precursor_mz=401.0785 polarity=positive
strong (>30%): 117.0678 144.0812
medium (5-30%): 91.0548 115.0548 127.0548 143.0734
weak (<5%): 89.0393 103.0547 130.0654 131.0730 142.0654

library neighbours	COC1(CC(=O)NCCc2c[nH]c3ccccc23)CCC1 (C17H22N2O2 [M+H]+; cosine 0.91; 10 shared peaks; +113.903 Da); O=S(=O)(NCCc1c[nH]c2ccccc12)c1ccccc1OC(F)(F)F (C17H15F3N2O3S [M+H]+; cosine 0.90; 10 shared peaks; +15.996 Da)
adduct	[M+H]+
candidate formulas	C15H9F5N6O2 (+1.3 ppm), C17H15F3N2O4S (+1.9 ppm), C19H22ClFO2S2 (-5.4 ppm), C11H22F2O9S2 (+9.7 ppm); 238 CHNOPSFCl formulas within 10 ppm
formula	C17H15F3N2O4S
rdbe	10
smiles	O=S(=O)(NCCc1cccc2[nH]ccc12)c1c(O)cccc1OC(F)(F)F
name	2-hydroxy-N-[2-(1H-indol-4-yl)ethyl]-6-(trifluoromethoxy)benzene-1-sulfonamide
instrument	Bruker timsTOF Pro 2
collision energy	60 eV
ccs	185.2
